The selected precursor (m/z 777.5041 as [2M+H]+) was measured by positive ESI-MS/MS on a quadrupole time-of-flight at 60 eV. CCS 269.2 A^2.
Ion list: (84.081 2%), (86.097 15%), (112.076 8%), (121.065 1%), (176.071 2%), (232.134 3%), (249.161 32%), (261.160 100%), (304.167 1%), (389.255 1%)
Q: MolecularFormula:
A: C21H32N4O3
Q: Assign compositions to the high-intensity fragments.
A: 261.160 C15H21N2O2+, 249.161 C14H21N2O2+, 86.097 C5H12N+
Q: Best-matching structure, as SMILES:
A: COc1cc(CNC(=O)N2CCC(C)C2)ccc1CNC(=O)N1CCC(C)C1
